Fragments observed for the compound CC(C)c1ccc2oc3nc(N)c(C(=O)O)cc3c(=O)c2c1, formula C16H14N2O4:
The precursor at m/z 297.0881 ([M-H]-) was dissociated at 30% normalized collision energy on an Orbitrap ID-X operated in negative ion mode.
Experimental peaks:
91.030,6  253.097,100
